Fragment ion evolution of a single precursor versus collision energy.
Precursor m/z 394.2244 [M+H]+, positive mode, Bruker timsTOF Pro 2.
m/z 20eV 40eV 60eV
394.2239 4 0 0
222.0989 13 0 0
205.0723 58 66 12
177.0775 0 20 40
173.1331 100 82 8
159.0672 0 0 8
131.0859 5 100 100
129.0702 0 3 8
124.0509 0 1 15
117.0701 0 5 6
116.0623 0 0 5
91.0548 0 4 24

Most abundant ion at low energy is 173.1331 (C13H17+); at high energy it is 131.0859 (C10H11+).
What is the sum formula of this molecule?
C22H27N5O2
Enter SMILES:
CC(C)c1ccc2c(c1)C(NC(=O)CCc1nc3c(cnn3C)c(=O)[nH]1)CCC2
